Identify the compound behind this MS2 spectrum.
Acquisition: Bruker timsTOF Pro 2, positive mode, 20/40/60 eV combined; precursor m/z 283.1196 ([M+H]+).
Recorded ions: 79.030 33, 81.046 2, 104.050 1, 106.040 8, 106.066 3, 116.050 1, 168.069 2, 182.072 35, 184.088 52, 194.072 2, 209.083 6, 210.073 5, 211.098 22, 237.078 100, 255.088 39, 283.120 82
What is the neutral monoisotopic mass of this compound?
282.1117
Identify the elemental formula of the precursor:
C15H15N4O2+
Neutral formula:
C15H14N4O2
Unsaturation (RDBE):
11
Present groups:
carbamate; benzene ring; imidazole; pyrimidine
Please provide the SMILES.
CCOC(=O)Nc1c(-c2ccccc2)nc2ncccn12
